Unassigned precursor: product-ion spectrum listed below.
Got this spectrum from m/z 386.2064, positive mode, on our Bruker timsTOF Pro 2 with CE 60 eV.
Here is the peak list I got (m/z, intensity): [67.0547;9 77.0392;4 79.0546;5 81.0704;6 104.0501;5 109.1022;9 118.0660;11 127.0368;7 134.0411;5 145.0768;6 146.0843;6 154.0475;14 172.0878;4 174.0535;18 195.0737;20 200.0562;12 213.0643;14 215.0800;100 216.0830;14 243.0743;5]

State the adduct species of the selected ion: [M+H]+
Exact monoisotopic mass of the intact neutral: 385.1977
Neutral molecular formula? C19H26F3N3O2
Any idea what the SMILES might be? Cc1nc2c(c(C(F)(F)F)n1)CC(C(=O)NCC1(CO)CCCCC1)CC2
